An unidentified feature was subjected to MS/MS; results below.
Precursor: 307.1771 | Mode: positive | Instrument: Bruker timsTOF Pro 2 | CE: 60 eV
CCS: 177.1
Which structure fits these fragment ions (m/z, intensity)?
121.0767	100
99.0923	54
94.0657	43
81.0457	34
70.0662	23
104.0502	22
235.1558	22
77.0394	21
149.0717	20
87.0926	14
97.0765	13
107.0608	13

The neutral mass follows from [M+H]+ as 307.1771 - 1.0073 = 306.1698 Da.
10 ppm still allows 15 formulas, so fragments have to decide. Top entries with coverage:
C15H22N4O3 +2.1 ppm, 94%
C13H19FN8 -6.0 ppm, 89%
C15H22F4N2 -6.8 ppm, 83%
m/z 149.0717 fits C8H9N2O+ from C15H22N4O3 but has no sub-formula in C13H19FN8.
C15H22N4O3 accounts for the largest share of fragment intensity and is selected (+2.1 ppm, RDBE 7).
Interpretation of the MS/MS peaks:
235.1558 C12H19N4O+, loss of C3H4O2
149.0717 C8H9N2O+, loss of C7H14N2O2
121.0767 C7H9N2+, loss of C8H14N2O3
104.0502 C7H6N+, loss of C8H17N3O3
99.0923 C5H11N2+, loss of C10H12N2O3
94.0657 C6H8N+, loss of C9H15N3O3
87.0926 C4H11N2+, loss of C11H12N2O3
81.0457 C4H5N2+, loss of C11H18N2O3
70.0662 C4H8N+, loss of C11H15N3O3
Candidate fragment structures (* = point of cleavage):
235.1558 *N1CCN(C(=O)C2CCc3cncn3C2)CC1
149.0717 *C(=O)C1CCc2cncn2C1
121.0767 *C1CCc2cncn2C1
87.0926 *N1CCN(*)CC1
Conclusion: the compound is CCOC(=O)N1CCN(C(=O)C2CCc3cncn3C2)CC1, formula C15H22N4O3.
